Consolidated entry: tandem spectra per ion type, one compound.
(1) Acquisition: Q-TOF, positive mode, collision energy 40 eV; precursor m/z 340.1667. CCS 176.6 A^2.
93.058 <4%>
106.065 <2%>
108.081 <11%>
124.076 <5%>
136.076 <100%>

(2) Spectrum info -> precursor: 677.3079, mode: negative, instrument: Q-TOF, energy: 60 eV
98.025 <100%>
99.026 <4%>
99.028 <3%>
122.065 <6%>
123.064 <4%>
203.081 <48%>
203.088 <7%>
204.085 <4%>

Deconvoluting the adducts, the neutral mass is 339.1594 from 340.1667 as [M+H]+, 339.1576 from 677.3079 as [2M-H]-.
formula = C19H21N3O3
fragments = from the [M+H]+ precursor, 136.076 C8H10NO+, 124.076 C7H10NO+, 108.081 C7H10N+, 93.058 C6H7N+
smiles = Cc1cc(C)c(CNC(=O)C2CC(=O)N(c3ccccc3)C2)c(=O)[nH]1
